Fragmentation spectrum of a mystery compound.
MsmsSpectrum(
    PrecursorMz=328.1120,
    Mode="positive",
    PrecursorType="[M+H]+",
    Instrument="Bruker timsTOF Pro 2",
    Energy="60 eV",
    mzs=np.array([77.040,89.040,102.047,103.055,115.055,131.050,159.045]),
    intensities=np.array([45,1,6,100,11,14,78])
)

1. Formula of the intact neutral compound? C17H17N3O2S
2. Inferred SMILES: Cc1c(C(=O)N2CCN(c3nccs3)CC2)oc2ccccc12
3. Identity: 1-(3-methyl-1-benzofuran-2-carbonyl)-4-(1,3-thiazol-2-yl)piperazine
